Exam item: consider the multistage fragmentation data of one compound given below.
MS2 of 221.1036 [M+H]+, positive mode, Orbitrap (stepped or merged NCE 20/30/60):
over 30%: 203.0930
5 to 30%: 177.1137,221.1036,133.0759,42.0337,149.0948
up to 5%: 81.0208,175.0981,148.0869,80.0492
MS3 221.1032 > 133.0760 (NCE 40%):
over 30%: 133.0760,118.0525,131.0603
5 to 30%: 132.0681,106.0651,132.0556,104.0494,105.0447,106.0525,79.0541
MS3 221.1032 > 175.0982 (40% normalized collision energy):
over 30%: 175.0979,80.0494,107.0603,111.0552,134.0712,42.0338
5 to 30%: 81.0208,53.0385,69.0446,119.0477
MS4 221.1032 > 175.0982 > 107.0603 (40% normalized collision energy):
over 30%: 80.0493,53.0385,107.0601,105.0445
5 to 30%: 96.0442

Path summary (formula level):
C10H13N4O2+ -(CH2O2)-> C9H11N4+ -(C3H4N2)-> C6H7N2+
Q: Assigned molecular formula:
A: C10H12N4O2
Q: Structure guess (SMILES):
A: Cc1cnn(-c2c(C(=O)O)c(C)nn2C)c1
